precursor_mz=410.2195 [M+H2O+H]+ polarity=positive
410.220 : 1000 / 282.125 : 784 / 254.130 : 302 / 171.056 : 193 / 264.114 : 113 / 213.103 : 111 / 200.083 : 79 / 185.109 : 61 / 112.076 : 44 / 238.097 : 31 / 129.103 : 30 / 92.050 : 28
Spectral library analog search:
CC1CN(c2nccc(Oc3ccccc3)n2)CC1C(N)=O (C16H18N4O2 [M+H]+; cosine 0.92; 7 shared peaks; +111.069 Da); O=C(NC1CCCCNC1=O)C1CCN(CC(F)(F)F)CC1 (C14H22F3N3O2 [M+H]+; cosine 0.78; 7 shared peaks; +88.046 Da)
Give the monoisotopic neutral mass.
391.2008
Assigned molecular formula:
C22H25N5O2
What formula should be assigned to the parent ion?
C22H28N5O3+
Main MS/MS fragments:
282.125 C16H16N3O2+; 264.114 C16H14N3O+; 254.130 C15H16N3O+; 238.097 C14H12N3O+; 213.103 C13H13N2O+; 185.109 C12H13N2+; 171.056 C10H7N2O+; 112.076 C6H10NO+
Structure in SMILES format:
Cc1ccc(Nc2cccc(C(=O)NC3CC(Cn4ccnc4)CC3O)c2)nc1
Which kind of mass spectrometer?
Bruker timsTOF Pro 2
Which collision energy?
20/40/60 eV combined
CCS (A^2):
196.6
